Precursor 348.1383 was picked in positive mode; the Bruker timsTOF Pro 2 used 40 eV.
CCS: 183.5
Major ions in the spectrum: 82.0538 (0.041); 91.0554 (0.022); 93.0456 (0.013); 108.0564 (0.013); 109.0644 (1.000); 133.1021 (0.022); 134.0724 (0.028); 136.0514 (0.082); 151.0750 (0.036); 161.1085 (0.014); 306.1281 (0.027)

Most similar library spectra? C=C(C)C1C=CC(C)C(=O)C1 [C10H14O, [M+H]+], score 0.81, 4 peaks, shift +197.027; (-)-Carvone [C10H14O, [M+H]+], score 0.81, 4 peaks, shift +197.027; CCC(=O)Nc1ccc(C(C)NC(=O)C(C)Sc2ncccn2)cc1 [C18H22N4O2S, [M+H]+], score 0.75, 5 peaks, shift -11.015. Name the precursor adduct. [M+H]+. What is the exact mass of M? 347.1304. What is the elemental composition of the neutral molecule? C17H21N3O3S. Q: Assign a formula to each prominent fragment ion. 136.0514 C6H6N3O+. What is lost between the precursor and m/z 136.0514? C11H16O2S. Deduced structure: CC(=O)Nc1ncccc1NS(=O)(=O)c1ccc(CC(C)C)cc1. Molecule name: N-{3-[4-(2-methylpropyl)benzenesulfonamido]pyridin-2-yl}acetamide.
